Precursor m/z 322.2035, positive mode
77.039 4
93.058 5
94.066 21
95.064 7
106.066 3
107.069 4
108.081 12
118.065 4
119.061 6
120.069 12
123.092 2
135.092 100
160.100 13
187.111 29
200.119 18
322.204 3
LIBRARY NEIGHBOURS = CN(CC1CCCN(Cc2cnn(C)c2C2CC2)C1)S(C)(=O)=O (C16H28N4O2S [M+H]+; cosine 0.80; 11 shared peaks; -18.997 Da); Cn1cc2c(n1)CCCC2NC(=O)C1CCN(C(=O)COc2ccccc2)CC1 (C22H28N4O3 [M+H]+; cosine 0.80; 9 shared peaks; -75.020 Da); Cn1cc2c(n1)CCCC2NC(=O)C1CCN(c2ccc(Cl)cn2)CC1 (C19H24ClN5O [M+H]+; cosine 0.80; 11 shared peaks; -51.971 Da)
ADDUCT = [M+H]+
FORMULA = C19H23N5
PRECURSOR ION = C19H24N5+
FRAGMENTS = 200.119 C12H14N3+; 187.111 C11H13N3+; 135.092 C8H11N2+; 120.069 C7H8N2+; 119.061 C7H7N2+; 108.081 C7H10N+; 94.066 C6H8N+; 93.058 C6H7N+
DIAGNOSTIC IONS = 77.039 = phenyl
RDBE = 11
SMILES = C1CC1c1nn(C)cc1CNc1cccc(-c2nc(C)c(C)[nH]2)c1
INSTRUMENT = Bruker timsTOF Pro 2
COLLISION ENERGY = 40 eV
CCS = 176.9
